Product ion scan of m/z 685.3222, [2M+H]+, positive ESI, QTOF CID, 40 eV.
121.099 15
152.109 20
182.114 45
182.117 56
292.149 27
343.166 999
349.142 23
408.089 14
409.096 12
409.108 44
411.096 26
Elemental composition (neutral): C19H22N2O4
Can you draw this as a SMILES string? c1cc(O)cc(-c2cc(C(=O)N3CCC(C4CCOC4)CC3)no2)c1
What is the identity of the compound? 3-{3-[4-(oxolan-3-yl)piperidine-1-carbonyl]-1,2-oxazol-5-yl}phenol
